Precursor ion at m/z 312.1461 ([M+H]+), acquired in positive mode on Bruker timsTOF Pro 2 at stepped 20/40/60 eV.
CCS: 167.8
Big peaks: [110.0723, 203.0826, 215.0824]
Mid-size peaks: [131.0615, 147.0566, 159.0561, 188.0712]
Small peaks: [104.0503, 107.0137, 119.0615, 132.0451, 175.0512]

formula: C16H17N5O2
smiles: C1COc2ccc(-c3n[nH]cc3CNc3ccn(C)n3)cc2O1
